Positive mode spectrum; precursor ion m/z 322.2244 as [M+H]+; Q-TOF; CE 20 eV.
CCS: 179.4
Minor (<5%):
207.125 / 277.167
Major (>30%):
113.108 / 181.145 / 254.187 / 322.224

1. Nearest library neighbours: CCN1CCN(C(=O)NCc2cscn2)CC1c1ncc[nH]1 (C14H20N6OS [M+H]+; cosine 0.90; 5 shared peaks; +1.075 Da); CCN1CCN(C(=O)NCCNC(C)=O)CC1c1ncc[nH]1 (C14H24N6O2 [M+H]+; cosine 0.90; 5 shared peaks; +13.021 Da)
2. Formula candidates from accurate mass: C13H28FN5O3 (-1.5 ppm), C16H27N5O2 (+2.0 ppm), C15H31NO6 (+6.2 ppm), C11H25F2N9 (-9.3 ppm); 10 CHNOPSFCl formulas within 10 ppm
3. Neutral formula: C16H27N5O2
4. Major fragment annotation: 254.187 C13H24N3O2+, 181.145 C9H17N4+, 113.108 C6H13N2+
5. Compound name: 4-ethyl-3-(1H-imidazol-2-yl)-N-[(oxan-2-yl)methyl]piperazine-1-carboxamide
6. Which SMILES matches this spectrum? CCN1CCN(C(=O)NCC2CCCCO2)CC1c1ncc[nH]1
